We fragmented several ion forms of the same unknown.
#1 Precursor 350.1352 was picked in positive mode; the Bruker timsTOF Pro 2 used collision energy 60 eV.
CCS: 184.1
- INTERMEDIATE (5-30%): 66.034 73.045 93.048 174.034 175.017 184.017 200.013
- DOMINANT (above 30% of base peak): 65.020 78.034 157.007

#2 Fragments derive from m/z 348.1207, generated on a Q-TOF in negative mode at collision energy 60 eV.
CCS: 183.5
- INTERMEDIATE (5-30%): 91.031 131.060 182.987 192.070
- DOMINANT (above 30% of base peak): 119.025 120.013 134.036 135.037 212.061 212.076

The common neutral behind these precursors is 349.1279 from 350.1352 as [M+H]+; 349.1280 from 348.1207 as [M-H]-.
- Composition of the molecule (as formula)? C14H21F2N3O3S
- Key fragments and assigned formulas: from the [M+H]+ precursor, 184.017 C6H6N3O2S+, 157.007 C5H5N2O2S+, 78.034 C5H4N+, 73.045 C4H6F+, 66.034 C4H4N+
- SMILES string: CC(C)(C)NS(=O)(=O)c1ccc(NC(=O)C(C)(C)C(F)F)nc1
